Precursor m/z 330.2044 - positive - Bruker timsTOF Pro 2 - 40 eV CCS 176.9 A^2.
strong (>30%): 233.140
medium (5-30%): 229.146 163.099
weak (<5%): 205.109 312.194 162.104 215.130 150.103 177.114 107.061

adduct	[M+H]+
neutral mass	329.1964
precursor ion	C16H24N7O+
fragments	312.194 C16H22N7+; 233.140 C12H17N4O+; 229.146 C13H17N4+; 205.109 C10H13N4O+; 163.099 C8H11N4+
neutral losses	H2O (water) to 312.194
formula	C16H23N7O
rdbe	9
groups	alcohol; piperidine; pyrimidine
smiles	N(c1cc(N2CCCC(O)(Cc3nncn3C)C2)ncn1)C1CC1
